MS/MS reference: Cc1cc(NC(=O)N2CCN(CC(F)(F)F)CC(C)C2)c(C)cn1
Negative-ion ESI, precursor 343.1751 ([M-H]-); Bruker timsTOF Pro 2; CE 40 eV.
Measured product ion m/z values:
mid, 5 to 30%	68.9950 [CF3-] 92.0506 [C6H6N-] 100.0556 [C5H7FN-] 155.0987 [C8H12FN2-] 323.1690 [C16H21F2N4O-]
high, over 30%	121.0770 [C7H9N2-] 147.0564 [C8H7N2O-] 343.1750 [C16H22F3N4O-]
CCS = 179.0
